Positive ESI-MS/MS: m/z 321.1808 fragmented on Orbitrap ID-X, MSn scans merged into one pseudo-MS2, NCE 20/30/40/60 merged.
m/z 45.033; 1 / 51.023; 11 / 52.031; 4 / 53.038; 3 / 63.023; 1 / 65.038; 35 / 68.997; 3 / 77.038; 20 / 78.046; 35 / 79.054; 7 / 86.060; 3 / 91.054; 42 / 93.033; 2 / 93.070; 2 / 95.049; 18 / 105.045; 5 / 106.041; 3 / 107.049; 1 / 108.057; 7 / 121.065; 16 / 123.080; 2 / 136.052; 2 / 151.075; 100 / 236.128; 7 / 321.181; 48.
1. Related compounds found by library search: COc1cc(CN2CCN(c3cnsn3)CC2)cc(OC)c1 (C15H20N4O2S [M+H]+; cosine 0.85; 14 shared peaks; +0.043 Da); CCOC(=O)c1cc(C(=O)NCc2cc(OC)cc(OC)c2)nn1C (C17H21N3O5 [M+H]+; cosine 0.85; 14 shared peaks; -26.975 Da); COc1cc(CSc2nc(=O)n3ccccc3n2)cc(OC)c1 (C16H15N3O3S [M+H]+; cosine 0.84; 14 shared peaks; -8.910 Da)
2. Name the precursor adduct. [M+H]+
3. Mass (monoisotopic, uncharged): 320.1736
4. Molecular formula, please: C17H24N2O4
5. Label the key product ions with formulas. 151.075 C9H11O2+; 95.049 C6H7O+; 91.054 C7H7+; 78.046 C6H6+; 77.038 C6H5+
6. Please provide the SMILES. COc1cc(CN2CCOC(C(=O)NC3CC3)C2)cc(OC)c1
